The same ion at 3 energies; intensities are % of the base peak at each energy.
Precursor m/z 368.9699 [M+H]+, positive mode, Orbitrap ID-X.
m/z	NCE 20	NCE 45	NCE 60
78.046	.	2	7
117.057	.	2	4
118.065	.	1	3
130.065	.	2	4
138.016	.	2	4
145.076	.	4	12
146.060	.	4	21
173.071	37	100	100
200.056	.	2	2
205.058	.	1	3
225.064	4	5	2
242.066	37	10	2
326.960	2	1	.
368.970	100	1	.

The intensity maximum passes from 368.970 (C11H9F3IN2O+) at low energy to 173.071 (C10H9N2O+) at high energy.
1. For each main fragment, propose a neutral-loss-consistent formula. 242.066 C11H9F3N2O+, 173.071 C10H9N2O+, 145.076 C9H9N2+
2. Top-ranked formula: C11H8F3IN2O
3. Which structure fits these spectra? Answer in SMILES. Cc1cc(I)ccc1-n1[nH]c(C(F)(F)F)cc1=O
4. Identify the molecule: 1-(4-iodo-2-methylphenyl)-3-(trifluoromethyl)-1H-pyrazol-5-ol
